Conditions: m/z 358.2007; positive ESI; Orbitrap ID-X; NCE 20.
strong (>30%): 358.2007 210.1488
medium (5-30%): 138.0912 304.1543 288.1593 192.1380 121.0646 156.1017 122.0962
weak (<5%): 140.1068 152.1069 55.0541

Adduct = [M]+
Formula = C21H28NO4+
Smiles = O(C(=O)C(CO)c1ccccc1)C1CC2C3OC3C(C1)[N+]2(C)CC1CC1
Name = cimetropium
